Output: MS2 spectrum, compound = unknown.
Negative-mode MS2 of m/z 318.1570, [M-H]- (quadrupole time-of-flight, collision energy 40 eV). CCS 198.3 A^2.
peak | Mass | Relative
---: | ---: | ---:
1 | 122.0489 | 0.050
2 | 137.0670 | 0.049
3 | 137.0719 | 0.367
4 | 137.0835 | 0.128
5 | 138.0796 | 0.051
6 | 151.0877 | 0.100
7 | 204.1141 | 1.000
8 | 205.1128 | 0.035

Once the [M-H]- adduct is accounted for, M = 318.1570 + 1.0073 = 319.1643 Da.
Mass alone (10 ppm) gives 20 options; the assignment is C15H21N5O3, error -0.5 ppm, RDBE 8.
Explained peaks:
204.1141 C11H14N3O-, loss of C4H6N2O2
151.0877 C8H11N2O-, loss of C7H9N3O2
137.0719 C7H9N2O-, loss of C8H11N3O2
Give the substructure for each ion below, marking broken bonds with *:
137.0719 *C(=O)c1ccnn1CCC
Formula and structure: C15H21N5O3; CCCn1nccc1C(=O)NC1(c2nc(C)no2)CCOCC1
